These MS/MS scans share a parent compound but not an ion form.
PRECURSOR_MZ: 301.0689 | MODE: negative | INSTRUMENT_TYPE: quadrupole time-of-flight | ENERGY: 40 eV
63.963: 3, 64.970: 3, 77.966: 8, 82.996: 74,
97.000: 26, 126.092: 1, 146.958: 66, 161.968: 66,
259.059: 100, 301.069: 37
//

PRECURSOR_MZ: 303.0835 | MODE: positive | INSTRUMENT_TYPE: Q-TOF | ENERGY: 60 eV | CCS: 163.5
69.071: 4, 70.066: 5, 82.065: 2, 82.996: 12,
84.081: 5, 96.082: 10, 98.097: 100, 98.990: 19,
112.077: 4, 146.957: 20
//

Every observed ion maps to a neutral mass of 302.0762 from 301.0689 as [M-H]-; 302.0762 from 303.0835 as [M+H]+.
What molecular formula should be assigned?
C12H18N2O3S2
Fragmentation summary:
from the [M+H]+ precursor, 146.957 C4H3O2S2+; 98.097 C6H12N+; 96.082 C6H10N+; 82.996 C4H3S+; 70.066 C4H8N+
Name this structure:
N-[(1-acetylpiperidin-4-yl)methyl]thiophene-2-sulfonamide
Assigned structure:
CC(=O)N1CCC(CNS(=O)(=O)c2cccs2)CC1
